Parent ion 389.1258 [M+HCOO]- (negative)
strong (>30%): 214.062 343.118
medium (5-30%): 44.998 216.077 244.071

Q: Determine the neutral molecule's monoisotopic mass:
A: 344.1273
Q: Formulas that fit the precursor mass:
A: C11H18FN8O2P (+0.5 ppm), C9H21FN6O5S (-0.6 ppm), C20H16N4O2 (+0.8 ppm), C14H22Cl2N6 (-2.0 ppm), C18H21N2O3P (-4.0 ppm); 38 CHNOPSFCl formulas within 5 ppm
Q: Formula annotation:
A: C20H16N4O2
Q: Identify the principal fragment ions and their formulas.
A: 216.077 C11H10N3O2-; 214.062 C11H8N3O2-
Q: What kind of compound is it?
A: Organoheterocyclic compounds > Diazanaphthalenes > Benzodiazines
Q: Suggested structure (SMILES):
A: O=C1NCc2nc3ccccc3c(=O)n2C1Cc1c[nH]c2ccccc12
Q: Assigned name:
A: Glyantrypine
Q: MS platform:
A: Orbitrap ID-X
Q: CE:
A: NCE 15
